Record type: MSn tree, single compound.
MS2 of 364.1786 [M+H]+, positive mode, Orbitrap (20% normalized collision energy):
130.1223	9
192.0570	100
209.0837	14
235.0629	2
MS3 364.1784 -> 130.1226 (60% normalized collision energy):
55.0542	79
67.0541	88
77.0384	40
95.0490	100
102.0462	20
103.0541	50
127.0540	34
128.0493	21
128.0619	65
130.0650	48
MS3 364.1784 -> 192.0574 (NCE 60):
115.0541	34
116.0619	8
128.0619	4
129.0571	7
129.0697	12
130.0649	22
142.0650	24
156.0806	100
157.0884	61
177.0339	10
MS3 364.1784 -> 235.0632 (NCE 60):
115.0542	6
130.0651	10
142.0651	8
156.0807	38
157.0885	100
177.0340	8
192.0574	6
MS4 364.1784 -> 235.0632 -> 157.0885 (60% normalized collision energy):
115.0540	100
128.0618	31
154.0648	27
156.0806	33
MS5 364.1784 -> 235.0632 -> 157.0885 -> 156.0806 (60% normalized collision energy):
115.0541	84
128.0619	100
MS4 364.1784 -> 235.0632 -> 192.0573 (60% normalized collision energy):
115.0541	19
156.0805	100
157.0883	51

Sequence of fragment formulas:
C19H27ClN3O2+ -(C12H11ClN2O)-> C7H16NO+
C19H27ClN3O2+ -(C8H16N2O2)-> C11H11ClN+
C19H27ClN3O2+ -(C7H15NO)-> C12H12ClN2O+ -(CHClNO)-> C11H11N+ -(H)-> C11H10N+
C19H27ClN3O2+ -(C7H15NO)-> C12H12ClN2O+ -(CHNO)-> C11H11ClN+
Formula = C19H26ClN3O2
Smiles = Cn1cc(CCNC(=O)NC2CCC(CO)CC2)c2ccc(Cl)cc21
